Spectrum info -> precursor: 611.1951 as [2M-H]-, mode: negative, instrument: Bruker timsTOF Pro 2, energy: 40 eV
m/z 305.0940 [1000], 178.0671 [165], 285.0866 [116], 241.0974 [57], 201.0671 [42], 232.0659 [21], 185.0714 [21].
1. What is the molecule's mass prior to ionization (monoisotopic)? 306.1016
2. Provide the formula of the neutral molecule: C15H15FN2O4
3. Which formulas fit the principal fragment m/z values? 305.0940 C15H14FN2O4-, 241.0974 C14H13N2O2-, 201.0671 C11H9N2O2-, 178.0671 C10H9FNO-
4. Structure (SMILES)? c1c(N2CCCC2=O)ccc(F)c1C(=O)NC1(C(=O)O)CC1
5. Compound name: 1-[2-fluoro-5-(2-oxopyrrolidin-1-yl)benzamido]cyclopropane-1-carboxylic acid
